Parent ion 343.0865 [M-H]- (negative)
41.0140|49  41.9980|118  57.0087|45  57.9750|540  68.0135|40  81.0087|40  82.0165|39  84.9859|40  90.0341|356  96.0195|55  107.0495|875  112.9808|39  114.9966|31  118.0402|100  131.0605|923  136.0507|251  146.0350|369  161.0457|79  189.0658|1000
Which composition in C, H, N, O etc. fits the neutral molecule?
C16H16N4O3S
Interpreted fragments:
107.0495 C7H7O-; 90.0341 C6H4N-; 57.9750 CNS-
Marker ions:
41.9980 = cyanate
Enter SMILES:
C(=O)(COc1cccc(C)c1)NC(=S)NNC(=O)c1ccncc1
What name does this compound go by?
N-[(2-isonicotinoylhydrazino)carbothioyl]-2-(3-methylphenoxy)acetamide
Which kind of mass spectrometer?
Orbitrap ID-X
Which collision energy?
NCE 60
